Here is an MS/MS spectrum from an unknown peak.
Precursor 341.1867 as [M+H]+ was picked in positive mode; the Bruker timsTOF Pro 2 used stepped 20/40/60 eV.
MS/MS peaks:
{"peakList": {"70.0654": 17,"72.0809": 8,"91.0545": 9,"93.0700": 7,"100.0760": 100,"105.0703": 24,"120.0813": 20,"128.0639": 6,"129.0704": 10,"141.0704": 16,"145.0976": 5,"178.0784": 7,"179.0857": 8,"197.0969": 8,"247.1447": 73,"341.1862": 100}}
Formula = C20H24N2O3
Groups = amide, tertiary amine, benzene ring, morpholine
Smiles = CN1CCOC(C(=O)NCc2ccccc2COc2ccccc2)C1
